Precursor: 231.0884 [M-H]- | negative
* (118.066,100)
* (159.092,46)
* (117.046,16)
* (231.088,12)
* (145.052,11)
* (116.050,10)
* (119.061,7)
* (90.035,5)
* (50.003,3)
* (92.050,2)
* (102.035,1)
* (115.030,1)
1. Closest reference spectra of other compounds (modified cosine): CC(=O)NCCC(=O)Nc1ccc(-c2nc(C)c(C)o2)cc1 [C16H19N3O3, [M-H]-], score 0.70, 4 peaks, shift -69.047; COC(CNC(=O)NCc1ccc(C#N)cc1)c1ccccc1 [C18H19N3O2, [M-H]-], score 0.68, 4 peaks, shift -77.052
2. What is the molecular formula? C11H12N4O2
3. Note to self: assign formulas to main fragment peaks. 145.052 C7H5N4-
4. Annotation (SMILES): CC(C)(C(=O)O)n1cc(-c2ccccn2)nn1
5. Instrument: Orbitrap ID-X, MSn scans merged into one pseudo-MS2
6. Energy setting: stepped or merged NCE 15/20/40/60
